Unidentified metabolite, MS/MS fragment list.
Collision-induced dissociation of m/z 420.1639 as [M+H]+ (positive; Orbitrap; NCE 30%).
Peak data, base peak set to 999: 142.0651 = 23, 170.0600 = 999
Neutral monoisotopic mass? 419.1569
Identify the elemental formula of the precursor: C20H21F3N5O2+
Assign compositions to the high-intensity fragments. 170.0600 C11H8NO+
Formula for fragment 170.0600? C11H8NO+
Which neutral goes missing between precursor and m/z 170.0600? C9H13F3N4O
Predicted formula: C20H20F3N5O2
RDBE: 12
Identify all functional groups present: amide; benzene ring; piperidine; trifluoromethyl
SMILES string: Cn1c(C(F)(F)F)nn(C2CCN(C(=O)c3ccc(-n4cccc4)cc3)CC2)c1=O
